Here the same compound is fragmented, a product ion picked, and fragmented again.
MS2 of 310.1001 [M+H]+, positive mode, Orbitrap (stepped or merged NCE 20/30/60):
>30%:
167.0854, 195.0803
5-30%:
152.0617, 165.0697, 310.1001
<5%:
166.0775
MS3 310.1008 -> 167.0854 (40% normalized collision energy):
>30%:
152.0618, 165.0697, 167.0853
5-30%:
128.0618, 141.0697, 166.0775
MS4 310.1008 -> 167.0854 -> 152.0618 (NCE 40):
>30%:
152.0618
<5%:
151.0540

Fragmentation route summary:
C17H16N3OS+ -(C4H5N3OS)-> C13H11+ -(CH3)-> C12H8+
1. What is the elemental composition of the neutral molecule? C17H15N3OS
2. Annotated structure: c1cc(CSc2nncn2C)ccc1C(=O)c1ccccc1
